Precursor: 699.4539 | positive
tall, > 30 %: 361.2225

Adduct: [2M+Na]+
Formula: C17H30N4O3
Instrument: Bruker timsTOF Pro 2
Collision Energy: 60 eV
Ccs: 264.4
